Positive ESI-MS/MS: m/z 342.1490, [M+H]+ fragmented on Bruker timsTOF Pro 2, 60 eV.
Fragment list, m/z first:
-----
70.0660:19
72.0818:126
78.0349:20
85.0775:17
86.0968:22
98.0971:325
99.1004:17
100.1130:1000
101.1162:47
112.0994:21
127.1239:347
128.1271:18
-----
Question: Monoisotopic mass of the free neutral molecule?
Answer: 341.1409
Question: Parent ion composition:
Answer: C15H24N3O4S+
Question: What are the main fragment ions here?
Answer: 127.1239 C7H15N2+; 100.1130 C6H14N+; 98.0971 C6H12N+
Question: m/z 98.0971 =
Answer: C6H12N+
Question: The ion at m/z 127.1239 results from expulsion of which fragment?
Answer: C8H9NO4S
Question: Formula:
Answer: C15H23N3O4S
Question: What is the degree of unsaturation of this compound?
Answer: 6
Question: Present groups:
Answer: ester, methoxy, tertiary amine, sulfonamide, pyridine, piperazine
Question: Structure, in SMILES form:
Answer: CCN1C(C)CN(S(=O)(=O)c2ccc(C(=O)OC)nc2)CC1C
